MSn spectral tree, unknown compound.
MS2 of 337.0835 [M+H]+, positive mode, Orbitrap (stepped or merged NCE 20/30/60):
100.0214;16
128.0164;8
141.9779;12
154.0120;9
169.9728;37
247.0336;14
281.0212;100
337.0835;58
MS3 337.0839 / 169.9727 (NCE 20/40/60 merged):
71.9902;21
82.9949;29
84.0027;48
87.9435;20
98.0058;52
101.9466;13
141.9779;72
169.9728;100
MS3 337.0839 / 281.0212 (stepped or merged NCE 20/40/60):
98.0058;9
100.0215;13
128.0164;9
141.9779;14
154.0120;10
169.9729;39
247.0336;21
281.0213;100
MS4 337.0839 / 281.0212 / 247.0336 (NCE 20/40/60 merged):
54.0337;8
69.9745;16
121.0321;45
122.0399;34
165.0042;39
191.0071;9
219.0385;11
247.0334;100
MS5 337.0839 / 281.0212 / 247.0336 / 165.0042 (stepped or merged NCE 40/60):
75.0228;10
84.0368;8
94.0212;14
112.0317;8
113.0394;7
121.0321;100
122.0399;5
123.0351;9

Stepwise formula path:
C16H18FN2OS2+, minus C10H14FN gives C6H4NOS2+
C16H18FN2OS2+, minus C4H8 gives C12H10FN2OS2+, minus H2S gives C12H8FN2OS+
FORMULA: C16H17FN2OS2
SMILES: CCC(C)Sc1nc2c(c(=O)n1-c1ccc(F)cc1)SCC2
